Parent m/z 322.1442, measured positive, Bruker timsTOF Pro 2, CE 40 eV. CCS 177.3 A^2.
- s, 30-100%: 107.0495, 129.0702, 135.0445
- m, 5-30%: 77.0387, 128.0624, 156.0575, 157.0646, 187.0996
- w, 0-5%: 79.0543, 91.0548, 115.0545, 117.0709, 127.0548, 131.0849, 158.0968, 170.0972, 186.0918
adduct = [M+H]+
formula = C20H19NO3
groups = carboxylic acid, amide, benzene ring
name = 4-[(1-{1H,1aH,6H,6aH-cyclopropa[a]inden-1-yl}-N-methylformamido)methyl]benzoic acid
smiles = CN(Cc1ccc(C(=O)O)cc1)C(=O)C1C2Cc3ccccc3C21
